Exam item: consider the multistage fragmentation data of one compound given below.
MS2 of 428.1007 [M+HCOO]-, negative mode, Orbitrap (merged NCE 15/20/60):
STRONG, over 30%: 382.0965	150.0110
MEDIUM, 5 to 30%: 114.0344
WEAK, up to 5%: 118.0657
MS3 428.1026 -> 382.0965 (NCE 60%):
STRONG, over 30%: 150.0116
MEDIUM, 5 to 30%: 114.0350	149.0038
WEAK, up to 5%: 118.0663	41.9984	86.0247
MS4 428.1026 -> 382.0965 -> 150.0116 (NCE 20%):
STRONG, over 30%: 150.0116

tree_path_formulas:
C21H19ClN3O5- -(CH2O2)-> C20H17ClN3O3- -(C12H12N2O3)-> C8H5ClN-
Identify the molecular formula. C20H18ClN3O3. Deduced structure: CC(NC(=O)c1cc2cc(Cl)ccc2[nH]1)c1cccc(N2CCOC2=O)c1.
